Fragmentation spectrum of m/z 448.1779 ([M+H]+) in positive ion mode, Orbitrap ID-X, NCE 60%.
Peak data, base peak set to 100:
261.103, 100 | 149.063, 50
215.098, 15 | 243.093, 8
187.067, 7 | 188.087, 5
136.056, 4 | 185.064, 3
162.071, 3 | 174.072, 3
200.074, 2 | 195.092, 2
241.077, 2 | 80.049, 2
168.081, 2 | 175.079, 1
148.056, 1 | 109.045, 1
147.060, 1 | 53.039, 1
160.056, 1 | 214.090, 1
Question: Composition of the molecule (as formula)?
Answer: C24H22FN5O3
Question: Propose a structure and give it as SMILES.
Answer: Cc1ccc(-n2nc(C(=O)Nc3cccc(C4(C)NC(=O)NC4=O)c3)c3c2CCC3)c(F)c1
